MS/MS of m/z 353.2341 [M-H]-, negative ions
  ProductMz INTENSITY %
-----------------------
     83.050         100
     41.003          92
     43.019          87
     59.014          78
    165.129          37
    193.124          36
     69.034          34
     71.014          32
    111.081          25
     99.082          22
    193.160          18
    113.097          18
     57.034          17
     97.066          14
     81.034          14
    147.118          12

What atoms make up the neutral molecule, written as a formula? C20H34O5. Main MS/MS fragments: 193.124 C12H17O2-; 165.129 C11H17O-; 83.050 C5H7O-; 71.014 C3H3O2-; 69.034 C4H5O-; 59.014 C2H3O2-; 43.019 C2H3O-; 41.003 C2HO-. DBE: 4. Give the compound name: (Z)-7-[(1R,3R,5S)-3,5-dihydroxy-2-[(E,3S)-3-hydroxyoct-1-enyl]cyclopentyl]hept-5-enoic acid. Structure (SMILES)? C(=CCCCC(=O)O)CC1C(O)CC(O)C1C=CC(O)CCCCC. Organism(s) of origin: Larix sibirica, Homo sapiens, among others. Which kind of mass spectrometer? Orbitrap ID-X. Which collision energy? 60% (normalized).
